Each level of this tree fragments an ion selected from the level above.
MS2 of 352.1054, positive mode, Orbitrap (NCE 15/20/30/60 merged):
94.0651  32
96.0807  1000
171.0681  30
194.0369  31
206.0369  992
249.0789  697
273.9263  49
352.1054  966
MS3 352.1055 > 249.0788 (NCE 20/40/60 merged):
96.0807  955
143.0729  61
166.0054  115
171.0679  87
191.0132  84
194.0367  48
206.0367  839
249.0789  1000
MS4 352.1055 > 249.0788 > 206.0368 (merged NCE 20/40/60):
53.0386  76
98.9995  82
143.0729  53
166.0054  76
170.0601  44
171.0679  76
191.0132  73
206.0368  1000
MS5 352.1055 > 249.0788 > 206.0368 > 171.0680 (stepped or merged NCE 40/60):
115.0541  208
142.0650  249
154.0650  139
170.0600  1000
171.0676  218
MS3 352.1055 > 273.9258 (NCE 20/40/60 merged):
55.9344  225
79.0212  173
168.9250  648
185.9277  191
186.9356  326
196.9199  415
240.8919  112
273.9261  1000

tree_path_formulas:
C16H19ClN3O4+ -(C3H5NO3)-> C13H14ClN2O+ -(C2H5N)-> C11H9ClNO+ -(Cl)-> C11H9NO+
ADDUCT: [M+H]+
FORMULA: C16H18ClN3O4
SMILES: O=C(O)CNC(=O)CN1CCC(c2nc3cc(Cl)ccc3o2)CC1
